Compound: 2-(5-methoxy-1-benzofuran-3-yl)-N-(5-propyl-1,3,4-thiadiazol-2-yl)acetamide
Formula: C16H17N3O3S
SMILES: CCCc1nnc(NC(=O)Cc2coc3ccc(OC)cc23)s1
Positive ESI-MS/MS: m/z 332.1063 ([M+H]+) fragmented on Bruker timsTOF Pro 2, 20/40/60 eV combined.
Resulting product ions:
peaks <- data.frame(mzs = c(75.0014, 102.0375, 118.0419, 127.0329, 133.0654, 140.9997, 144.0598, 146.0372, 161.0605, 170.0390, 189.0553, 332.1075),
  intensities = c(4, 4, 7, 8, 5, 6, 49, 5, 32, 100, 33, 33))
CCS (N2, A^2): 180.4
